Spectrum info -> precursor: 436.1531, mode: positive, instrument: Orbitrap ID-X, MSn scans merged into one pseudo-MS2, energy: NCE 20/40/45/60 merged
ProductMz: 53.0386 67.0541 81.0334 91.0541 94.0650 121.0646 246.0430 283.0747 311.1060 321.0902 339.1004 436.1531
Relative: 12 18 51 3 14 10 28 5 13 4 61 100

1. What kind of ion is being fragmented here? [M+H]+
2. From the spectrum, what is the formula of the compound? C23H22ClN5O2
3. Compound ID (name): 1-[2-(2-CHLOROPHENYL)PYRAZOLO[1,5-A]PYRAZIN-4-YL]-N-[(FURAN-2-YL)METHYL]PIPERIDINE-3-CARBOXAMIDE
4. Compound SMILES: C1CCC(C(=O)NCc2ccco2)CN1c1nccn2nc(-c3ccccc3Cl)cc12
